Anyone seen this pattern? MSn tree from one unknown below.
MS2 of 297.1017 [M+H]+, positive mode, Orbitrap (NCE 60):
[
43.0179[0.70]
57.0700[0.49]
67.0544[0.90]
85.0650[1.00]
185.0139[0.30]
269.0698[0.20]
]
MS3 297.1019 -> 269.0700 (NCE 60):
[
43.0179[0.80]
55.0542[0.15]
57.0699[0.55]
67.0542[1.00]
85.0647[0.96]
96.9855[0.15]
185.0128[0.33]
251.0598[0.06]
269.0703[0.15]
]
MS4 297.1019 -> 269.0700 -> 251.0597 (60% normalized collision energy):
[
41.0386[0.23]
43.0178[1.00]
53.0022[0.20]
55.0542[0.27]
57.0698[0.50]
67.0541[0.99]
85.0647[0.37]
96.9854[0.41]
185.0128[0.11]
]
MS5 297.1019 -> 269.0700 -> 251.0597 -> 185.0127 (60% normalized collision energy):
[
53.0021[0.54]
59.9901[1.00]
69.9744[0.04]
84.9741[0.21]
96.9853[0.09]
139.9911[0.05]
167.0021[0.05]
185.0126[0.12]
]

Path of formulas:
C12H17N4O3S+ -(C2H4)-> C10H13N4O3S+ -(H2O)-> C10H11N4O2S+ -(C5H6)-> C5H5N4O2S+
Q: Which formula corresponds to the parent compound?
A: C12H16N4O3S
Q: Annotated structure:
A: CCOC(=O)c1ncn2nc(NCC3CCCO3)sc12
